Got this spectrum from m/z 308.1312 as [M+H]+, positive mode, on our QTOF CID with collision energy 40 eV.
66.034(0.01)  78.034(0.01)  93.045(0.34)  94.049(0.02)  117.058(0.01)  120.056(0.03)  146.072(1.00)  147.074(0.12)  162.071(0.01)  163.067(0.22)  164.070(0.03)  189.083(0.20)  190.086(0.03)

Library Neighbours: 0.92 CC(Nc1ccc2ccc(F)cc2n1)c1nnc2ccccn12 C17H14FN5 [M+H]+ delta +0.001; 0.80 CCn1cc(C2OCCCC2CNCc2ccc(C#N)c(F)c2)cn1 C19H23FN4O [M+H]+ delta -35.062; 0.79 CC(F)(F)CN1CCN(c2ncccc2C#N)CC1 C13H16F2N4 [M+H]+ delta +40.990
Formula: C17H14FN5
Rdbe: 13
Smiles: CC(Nc1ccnc2cc(F)ccc12)c1nnc2ccccn12
Name: 7-fluoro-N-(1-{[1,2,4]triazolo[4,3-a]pyridin-3-yl}ethyl)quinolin-4-amine
